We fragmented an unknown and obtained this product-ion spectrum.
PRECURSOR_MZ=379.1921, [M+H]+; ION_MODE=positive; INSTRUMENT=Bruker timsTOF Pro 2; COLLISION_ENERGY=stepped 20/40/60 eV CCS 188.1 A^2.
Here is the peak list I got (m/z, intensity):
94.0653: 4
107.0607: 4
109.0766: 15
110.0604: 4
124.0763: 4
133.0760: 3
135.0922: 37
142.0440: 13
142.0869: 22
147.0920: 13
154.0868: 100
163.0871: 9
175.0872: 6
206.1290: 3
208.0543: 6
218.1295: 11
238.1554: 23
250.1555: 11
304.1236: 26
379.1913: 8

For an [M+H]+ ion, the uncharged species has mass 379.1921 - 1.0073 = 378.1848 Da.
Accurate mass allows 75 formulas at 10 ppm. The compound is C17H26N6O2S (+2.7 ppm, 8 rings plus double bonds).
MS2 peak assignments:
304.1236 C14H18N5OS+, loss of C3H9NO
250.1555 C13H20N3O2+, loss of C4H7N3S
238.1554 C12H20N3O2+, loss of C5H7N3S
154.0868 C8H12NO2+, loss of C9H15N5S
147.0920 C9H11N2+, loss of C8H16N4O2S
142.0869 C7H12NO2+, loss of C10H15N5S
142.0440 C5H8N3S+, loss of C12H19N3O2
135.0922 C8H11N2+, loss of C9H16N4O2S
109.0766 C6H9N2+, loss of C11H18N4O2S
We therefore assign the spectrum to N(CC1CC(=O)N(CCOC)C1c1cnn(C)c1C)c1nc(CC)ns1, a compound of formula C17H26N6O2S.
Chiral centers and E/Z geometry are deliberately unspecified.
